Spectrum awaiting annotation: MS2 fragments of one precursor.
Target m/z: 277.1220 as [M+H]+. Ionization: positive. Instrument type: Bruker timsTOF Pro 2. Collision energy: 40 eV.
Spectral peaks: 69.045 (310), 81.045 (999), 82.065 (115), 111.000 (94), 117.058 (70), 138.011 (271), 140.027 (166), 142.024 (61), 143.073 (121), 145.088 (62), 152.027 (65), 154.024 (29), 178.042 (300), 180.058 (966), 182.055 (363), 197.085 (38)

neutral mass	276.1142
precursor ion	C14H18ClN4+
fragments	180.058 C10H11ClN+; 178.042 C10H9ClN+; 143.073 C10H9N+; 140.027 C7H7ClN+; 138.011 C7H5ClN+; 82.065 C5H8N+; 81.045 C4H5N2+; 69.045 C3H5N2+
formula	C14H17ClN4
rdbe	8
groups	secondary amine; aniline nitrogen; benzene ring; pyrrolidine; imidazole; aryl chloride
smiles	Clc1cccc(N2CCC(NCc3ncc[nH]3)C2)c1
